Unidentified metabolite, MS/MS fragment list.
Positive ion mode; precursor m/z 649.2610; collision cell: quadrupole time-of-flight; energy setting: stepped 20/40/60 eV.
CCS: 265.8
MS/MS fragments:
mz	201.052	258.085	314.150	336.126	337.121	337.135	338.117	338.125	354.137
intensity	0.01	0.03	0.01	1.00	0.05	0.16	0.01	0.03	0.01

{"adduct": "[2M+Na]+", "formula": "C15H23NO4S", "smiles": "CC(C)CN(CC(C)C)S(=O)(=O)c1ccc(C(=O)O)cc1"}
